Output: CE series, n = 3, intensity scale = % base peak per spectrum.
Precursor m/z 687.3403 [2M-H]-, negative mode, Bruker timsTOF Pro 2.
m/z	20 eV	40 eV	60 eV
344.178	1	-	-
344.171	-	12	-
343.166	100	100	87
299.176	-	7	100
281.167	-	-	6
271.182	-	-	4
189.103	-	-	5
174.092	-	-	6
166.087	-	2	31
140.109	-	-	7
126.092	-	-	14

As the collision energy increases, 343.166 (C19H23N2O4-) gives way to 299.176 (C18H23N2O2-) as the dominant ion.
Major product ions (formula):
343.166 C19H23N2O4-, 299.176 C18H23N2O2-, 166.087 C9H12NO2-, 126.092 C7H12NO-
Molecular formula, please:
C19H24N2O4
Proposed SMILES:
O=C(O)c1cccc2c1CN(C(=O)CN1CCCCCCC1=O)CC2
